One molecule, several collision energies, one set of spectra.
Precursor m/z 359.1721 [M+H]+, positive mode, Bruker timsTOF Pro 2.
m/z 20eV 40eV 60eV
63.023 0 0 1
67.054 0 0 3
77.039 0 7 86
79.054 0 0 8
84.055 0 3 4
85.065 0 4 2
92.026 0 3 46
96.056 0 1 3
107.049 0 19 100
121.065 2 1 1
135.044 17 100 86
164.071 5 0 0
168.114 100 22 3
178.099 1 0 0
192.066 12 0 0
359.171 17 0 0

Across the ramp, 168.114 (C8H14N3O+) is the base peak at the low end and 107.049 (C7H7O+) at the high end.
Q: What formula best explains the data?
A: C18H22N4O4
Q: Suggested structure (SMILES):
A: n1cc(NC(=O)CNC(=O)c2cccc(OC)c2)cn1CC1CCCO1
